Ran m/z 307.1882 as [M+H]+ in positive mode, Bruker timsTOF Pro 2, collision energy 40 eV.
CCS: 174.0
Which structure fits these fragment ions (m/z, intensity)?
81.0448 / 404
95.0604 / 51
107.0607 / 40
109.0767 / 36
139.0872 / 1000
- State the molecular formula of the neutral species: C14H22N6O2
- Give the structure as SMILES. COCCn1cc(CN2CC(OC)C(c3c[nH]nn3)C2)cn1
- Putative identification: 4-[(3S,4S)-4-methoxy-1-{[1-(2-methoxyethyl)-1H-pyrazol-4-yl]methyl}pyrrolidin-3-yl]-1H-1,2,3-triazole
